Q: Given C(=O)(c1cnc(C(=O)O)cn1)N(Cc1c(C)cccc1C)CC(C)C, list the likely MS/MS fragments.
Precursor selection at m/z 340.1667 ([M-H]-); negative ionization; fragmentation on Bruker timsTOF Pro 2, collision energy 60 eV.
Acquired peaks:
over 30%: m/z 120.0212 [C5H2N3O-]
5 to 30%: m/z 65.0154 79.0307 [C4H3N2-] 93.0096 [C4HN2O-]
up to 5%: m/z 65.9990 134.0335 144.0564 177.0887
CCS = 193.9
